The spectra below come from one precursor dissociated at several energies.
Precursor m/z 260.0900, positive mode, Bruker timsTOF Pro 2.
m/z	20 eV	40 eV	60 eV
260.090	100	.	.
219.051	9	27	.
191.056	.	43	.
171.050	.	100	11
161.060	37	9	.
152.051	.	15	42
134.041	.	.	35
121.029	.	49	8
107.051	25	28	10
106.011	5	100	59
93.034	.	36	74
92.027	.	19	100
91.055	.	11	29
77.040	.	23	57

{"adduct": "[M+H]+", "fragments": "219.051 C9H8F3NO2+; 191.056 C8H8F3NO+; 161.060 C10H9O2+; 121.029 C7H5O2+; 106.011 C3H2F2NO+", "formula": "C12H12F3NO2", "smiles": "C=CCOc1ccc(C(=O)NCC(F)(F)F)cc1", "name": "4-(prop-2-en-1-yloxy)-N-(2,2,2-trifluoroethyl)benzamide"}
